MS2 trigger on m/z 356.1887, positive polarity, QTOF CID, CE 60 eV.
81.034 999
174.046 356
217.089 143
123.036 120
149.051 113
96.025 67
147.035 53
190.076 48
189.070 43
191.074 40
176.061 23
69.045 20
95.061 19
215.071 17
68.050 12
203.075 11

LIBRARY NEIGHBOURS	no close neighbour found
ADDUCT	[M+H]+
NEUTRAL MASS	355.1808
FORMULA	C19H22FN5O
PRECURSOR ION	C19H23FN5O+
RDBE	11
GROUPS	tertiary amine, pyridine, furan, pyrimidine, aryl fluoride
NAME	2-(5-fluoropyridin-2-yl)-N-(2-{[(furan-2-yl)methyl](propan-2-yl)amino}ethyl)pyrimidin-4-amine
SMILES	CC(C)N(CCNc1ccnc(-c2ccc(F)cn2)n1)Cc1ccco1
